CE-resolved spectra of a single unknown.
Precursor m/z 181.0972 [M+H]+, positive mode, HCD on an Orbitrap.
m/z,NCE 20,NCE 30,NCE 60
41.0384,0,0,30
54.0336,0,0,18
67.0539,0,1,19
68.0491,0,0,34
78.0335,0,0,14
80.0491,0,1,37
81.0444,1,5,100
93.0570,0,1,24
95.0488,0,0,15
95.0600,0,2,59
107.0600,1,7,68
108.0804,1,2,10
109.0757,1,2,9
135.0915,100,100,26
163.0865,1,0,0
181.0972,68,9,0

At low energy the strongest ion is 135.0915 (C8H11N2+), but at high energy 81.0444 (C4H5N2+) outgrows it.
fragments: 135.0915 C8H11N2+; 107.0600 C6H7N2+; 95.0600 C5H7N2+; 93.0570 C6H7N+; 81.0444 C4H5N2+; 80.0491 C5H6N+; 78.0335 C5H4N+; 41.0384 C3H5+
formula: C9H12N2O2
smiles: CC(C(=O)O)n1ccc(C2CC2)n1
name: 2-(3-cyclopropyl-1H-pyrazol-1-yl)propanoic acid
